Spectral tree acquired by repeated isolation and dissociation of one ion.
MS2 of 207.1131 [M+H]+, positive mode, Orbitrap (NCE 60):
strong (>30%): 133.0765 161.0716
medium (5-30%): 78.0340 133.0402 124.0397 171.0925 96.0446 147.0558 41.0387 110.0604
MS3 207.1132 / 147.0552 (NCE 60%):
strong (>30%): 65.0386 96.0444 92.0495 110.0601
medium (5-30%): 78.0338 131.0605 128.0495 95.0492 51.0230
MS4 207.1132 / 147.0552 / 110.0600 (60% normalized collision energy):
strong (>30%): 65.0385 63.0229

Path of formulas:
C11H15N2O2+, minus C3H8O gives C8H7N2O+
FORMULA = C11H14N2O2
NAME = 2-Piperidinonicotinic acid
SMILES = C(=O)(O)c1cccnc1N1CCCCC1
